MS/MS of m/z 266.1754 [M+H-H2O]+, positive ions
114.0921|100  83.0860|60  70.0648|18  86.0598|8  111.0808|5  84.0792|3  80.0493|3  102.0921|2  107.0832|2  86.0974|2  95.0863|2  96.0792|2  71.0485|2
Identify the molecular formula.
C15H25NO4
Ion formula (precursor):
C15H24NO3+
Annotation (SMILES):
O=C(O)CCN(CC1CCCO1)C(=O)C1CCCCC1
Name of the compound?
3-{1-cyclohexyl-N-[(oxolan-2-yl)methyl]formamido}propanoic acid
MS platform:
Bruker timsTOF Pro 2
Collision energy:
40 eV
CCS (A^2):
161.7
